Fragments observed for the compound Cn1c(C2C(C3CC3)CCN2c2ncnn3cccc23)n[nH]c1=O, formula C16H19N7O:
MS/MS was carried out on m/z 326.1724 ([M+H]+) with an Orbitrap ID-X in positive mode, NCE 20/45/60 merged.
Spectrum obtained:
+++ above 30% of base peak: m/z 147.0664 [C7H7N4+], 227.1293 [C13H15N4+], 326.1726 [C16H20N7O+]
++ 5-30%: m/z 91.0540 [C7H7+], 93.0697 [C7H9+], 95.0489, 112.0503 [C4H6N3O+], 135.0664 [C6H7N4+], 192.1132 [C10H14N3O+]
+ below 5%: m/z 79.0540 [C6H7+], 81.0697 [C6H9+], 100.0503 [C3H6N3O+], 150.0661 [C7H8N3O+], 159.0663 [C8H7N4+], 164.0818 [C8H10N3O+], 180.1130 [C9H14N3O+]
